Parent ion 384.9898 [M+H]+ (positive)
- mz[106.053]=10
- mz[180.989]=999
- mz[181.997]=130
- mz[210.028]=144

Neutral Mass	383.9828
Formula	C15H13ClN2O2S3
Precursor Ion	C15H14ClN2O2S3+
Groups	aniline nitrogen, sulfonamide, thioether, benzene ring, thiazole, aryl chloride
Name	2-CHLORO-N-[2-(ETHYLSULFANYL)-1,3-BENZOTHIAZOL-6-YL]BENZENE-1-SULFONAMIDE
Smiles	CCSc1nc2ccc(NS(=O)(=O)c3ccccc3Cl)cc2s1
Instrument	Orbitrap ID-X
Collision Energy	NCE 60
